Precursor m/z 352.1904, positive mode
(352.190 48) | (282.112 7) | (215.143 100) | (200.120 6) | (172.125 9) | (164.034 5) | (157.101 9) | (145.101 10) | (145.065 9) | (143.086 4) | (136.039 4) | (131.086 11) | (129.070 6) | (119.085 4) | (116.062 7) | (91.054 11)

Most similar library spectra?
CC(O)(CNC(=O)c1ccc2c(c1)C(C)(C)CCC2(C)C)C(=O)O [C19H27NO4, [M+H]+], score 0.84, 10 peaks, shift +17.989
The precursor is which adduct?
[M+H]+
Chemical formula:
C22H25NO3
What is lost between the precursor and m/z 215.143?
C7H7NO2
What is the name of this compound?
4-{[(5,5,8,8-Tetramethyl-5,6,7,8-tetrahydronaphthalen-2-yl)carbonyl]amino}benzoic acid
Report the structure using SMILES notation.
CC1(C)CCC(C)(C)c2cc(C(=O)Nc3ccc(C(=O)O)cc3)ccc21
Instrument:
Orbitrap ID-X, MSn scans merged into one pseudo-MS2
Which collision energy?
merged NCE 20/40/45/60
